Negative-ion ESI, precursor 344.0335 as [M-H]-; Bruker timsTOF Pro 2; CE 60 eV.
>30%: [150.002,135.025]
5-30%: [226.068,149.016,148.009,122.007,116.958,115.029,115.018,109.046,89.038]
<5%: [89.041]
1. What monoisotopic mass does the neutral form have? 345.0406
2. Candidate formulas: C16H12FN3OS2 (+0.6 ppm), C18H16ClNS2 (-1.4 ppm), C11H7F4N7S (-3.5 ppm), C9H16ClF4NO4S (-4.9 ppm), C8H17Cl2F3N3O2P (+5.9 ppm); 111 CHNOPSFCl formulas within 10 ppm
3. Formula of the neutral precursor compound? C16H12FN3OS2
4. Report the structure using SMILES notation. C(C(=O)Nc1ccc(Sc2nncs2)cc1)c1ccc(F)cc1
